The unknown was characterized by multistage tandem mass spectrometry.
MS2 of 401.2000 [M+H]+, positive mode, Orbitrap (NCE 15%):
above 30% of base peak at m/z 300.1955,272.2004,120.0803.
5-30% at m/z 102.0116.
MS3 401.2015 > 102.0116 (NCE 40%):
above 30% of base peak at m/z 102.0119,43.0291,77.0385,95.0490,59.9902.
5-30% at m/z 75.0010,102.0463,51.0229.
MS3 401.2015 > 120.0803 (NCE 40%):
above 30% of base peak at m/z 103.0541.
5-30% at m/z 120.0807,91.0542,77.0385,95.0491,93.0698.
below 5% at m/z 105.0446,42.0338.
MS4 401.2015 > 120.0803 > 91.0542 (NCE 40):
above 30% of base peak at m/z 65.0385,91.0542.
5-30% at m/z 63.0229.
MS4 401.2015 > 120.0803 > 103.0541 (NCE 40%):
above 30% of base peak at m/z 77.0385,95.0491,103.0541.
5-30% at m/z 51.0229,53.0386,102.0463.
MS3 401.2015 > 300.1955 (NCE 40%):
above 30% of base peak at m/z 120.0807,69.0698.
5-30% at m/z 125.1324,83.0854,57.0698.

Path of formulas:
C21H29N4O2S+ -(C19H25NO2)-> C2H4N3S+
C21H29N4O2S+ -(C13H19N3O2S)-> C8H10N+ -(CH3N)-> C7H7+
C21H29N4O2S+ -(C13H19N3O2S)-> C8H10N+ -(H3N)-> C8H7+
C21H29N4O2S+ -(C2H3N3S)-> C19H26NO2+
Formula: C21H28N4O2S
Smiles: CC(C)C1CCC(C(=O)NC(Cc2ccccc2)C(=O)Nc2nncs2)CC1
